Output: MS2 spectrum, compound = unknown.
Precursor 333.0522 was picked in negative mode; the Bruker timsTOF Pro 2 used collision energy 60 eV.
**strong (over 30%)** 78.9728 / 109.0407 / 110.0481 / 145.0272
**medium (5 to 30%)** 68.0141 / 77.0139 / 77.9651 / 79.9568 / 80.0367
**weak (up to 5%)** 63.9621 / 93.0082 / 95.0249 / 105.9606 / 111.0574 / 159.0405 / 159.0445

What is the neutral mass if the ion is [M-H]-? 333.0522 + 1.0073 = 334.0595 Da.
Formula: C13H13F3N2O3S, -1.3 ppm, RDBE 7 (one of 107 candidates at 10 ppm).
What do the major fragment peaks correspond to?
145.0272 C7H4F3-, loss of C6H8N2O3S
110.0481 C5H6N2O-, loss of C8H6F3O2S
109.0407 C5H5N2O-, loss of C8H7F3O2S
78.9728 HNO2S-, loss of C13H11F3NO
77.0139 C4HN2-, loss of C9H11F3O3S
In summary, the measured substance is Cc1noc(NS(=O)(=O)Cc2ccccc2C(F)(F)F)c1C, of composition C13H13F3N2O3S.
